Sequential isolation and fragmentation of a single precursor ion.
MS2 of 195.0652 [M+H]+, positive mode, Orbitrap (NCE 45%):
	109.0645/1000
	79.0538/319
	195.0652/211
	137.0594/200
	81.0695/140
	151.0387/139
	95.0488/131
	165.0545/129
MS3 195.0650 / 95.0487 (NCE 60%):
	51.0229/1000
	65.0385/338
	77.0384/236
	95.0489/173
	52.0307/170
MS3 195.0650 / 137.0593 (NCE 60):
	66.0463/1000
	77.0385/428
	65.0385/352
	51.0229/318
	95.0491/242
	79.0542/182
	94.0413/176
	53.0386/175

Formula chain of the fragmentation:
C10H11O4+, minus C4H4O3 gives C6H7O+
C10H11O4+, minus C2H2O2 gives C8H9O2+
- Formula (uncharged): C10H10O4
- Biosynthetic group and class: Polyketides / Cyclic polyketides
- Elucidated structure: COc1cc2c(c(OC)c1)C(=O)OC2
- State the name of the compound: 5,7-Dimethoxyphthalide
